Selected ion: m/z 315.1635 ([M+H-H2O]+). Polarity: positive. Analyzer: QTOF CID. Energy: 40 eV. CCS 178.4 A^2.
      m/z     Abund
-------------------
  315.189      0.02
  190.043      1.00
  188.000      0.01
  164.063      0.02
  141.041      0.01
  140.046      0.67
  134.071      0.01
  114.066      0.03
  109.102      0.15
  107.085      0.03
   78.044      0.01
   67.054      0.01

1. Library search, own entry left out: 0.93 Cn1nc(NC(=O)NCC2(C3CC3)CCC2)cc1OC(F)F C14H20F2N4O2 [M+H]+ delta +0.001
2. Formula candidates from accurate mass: C14H22F2N4O3 (+2.4 ppm), C11H27Cl2FN6 (+2.9 ppm), C12H19F3N8 (-5.1 ppm), C13H24N4O6 (-8.4 ppm); 37 CHNOPSFCl formulas within 10 ppm
3. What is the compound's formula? C14H22F2N4O3
4. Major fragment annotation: 190.043 C6H6F2N3O2+; 140.046 C5H6N3O2+; 109.102 C8H13+
5. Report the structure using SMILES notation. Cn1nc(NC(=O)NCC2(O)CCCCCC2)cc1OC(F)F
